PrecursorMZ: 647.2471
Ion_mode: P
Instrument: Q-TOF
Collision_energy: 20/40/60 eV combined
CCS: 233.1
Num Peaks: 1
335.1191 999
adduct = [2M+Na]+
formula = C15H18F2N2O3
